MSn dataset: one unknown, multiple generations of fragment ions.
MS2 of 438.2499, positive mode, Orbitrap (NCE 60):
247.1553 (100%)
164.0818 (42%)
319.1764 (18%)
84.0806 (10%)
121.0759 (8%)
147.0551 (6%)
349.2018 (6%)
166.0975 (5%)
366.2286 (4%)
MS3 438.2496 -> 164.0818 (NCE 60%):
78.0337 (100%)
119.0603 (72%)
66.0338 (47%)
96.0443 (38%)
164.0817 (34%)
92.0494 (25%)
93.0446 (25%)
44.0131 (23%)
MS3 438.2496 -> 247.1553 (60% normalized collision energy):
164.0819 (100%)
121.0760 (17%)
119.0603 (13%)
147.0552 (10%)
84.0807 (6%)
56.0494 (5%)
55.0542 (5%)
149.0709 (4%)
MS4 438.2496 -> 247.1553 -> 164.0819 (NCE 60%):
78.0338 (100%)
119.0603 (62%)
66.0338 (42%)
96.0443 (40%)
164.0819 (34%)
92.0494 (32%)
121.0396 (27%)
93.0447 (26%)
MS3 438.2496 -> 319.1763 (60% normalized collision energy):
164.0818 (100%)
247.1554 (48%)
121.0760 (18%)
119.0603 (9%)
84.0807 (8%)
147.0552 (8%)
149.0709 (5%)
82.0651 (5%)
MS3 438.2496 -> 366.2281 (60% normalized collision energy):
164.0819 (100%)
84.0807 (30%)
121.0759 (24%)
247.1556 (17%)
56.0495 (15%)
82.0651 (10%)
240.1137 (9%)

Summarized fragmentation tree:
C24H32N5O3+ -(C16H22N2O2)-> C8H10N3O+
C24H32N5O3+ -(C11H13NO2)-> C13H19N4O+ -(C5H9N)-> C8H10N3O+
C24H32N5O3+ -(C8H9N)-> C16H23N4O3+
C24H32N5O3+ -(C3H4O2)-> C21H28N5O+
Question: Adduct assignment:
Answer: [M+H]+
Question: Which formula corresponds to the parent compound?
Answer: C24H31N5O3
Question: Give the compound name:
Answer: ETHYL 4-[2-(3-PHENYLPIPERAZIN-1-YL)PYRIDINE-4-AMIDO]PIPERIDINE-1-CARBOXYLATE
Question: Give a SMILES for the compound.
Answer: CCOC(=O)N1CCC(NC(=O)c2ccnc(N3CCNC(c4ccccc4)C3)c2)CC1
